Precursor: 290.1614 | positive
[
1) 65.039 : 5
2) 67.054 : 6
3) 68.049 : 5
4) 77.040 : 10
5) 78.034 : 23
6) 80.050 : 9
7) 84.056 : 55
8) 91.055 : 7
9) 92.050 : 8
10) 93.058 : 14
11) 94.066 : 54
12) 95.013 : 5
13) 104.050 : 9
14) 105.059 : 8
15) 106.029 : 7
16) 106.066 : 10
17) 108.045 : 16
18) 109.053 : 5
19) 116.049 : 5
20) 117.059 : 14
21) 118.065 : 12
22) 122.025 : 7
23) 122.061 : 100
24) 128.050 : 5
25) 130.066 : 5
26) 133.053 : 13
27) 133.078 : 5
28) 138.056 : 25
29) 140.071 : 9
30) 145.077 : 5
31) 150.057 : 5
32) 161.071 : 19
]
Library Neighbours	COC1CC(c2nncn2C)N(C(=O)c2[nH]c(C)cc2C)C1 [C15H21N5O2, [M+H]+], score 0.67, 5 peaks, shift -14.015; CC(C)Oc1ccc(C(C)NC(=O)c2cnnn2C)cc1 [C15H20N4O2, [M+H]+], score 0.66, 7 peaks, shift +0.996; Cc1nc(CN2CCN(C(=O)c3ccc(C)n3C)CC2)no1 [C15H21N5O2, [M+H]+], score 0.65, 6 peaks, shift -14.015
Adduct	[M+H]+
Candidate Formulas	C14H19N5O2 (+0.9 ppm), C9H19F4N5O (+5.4 ppm), C12H18F3N5 (+9.3 ppm); 12 CHNOPSFCl formulas within 10 ppm
Formula	C14H19N5O2
Fragments	161.071 C9H9N2O+; 138.056 C7H8NO2+; 122.061 C7H8NO+; 108.045 C6H6NO+; 94.066 C6H8N+; 93.058 C6H7N+; 84.056 C3H6N3+; 78.034 C5H4N+
Name	(2R,3S)-2-(6-methoxypyridin-3-yl)-N-[(1-methyl-1H-1,2,3-triazol-5-yl)methyl]oxolan-3-amine
Smiles	COc1ccc(C2OCCC2NCc2cnnn2C)cn1
Instrument	Bruker timsTOF Pro 2
Collision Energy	60 eV
Ccs	158.1
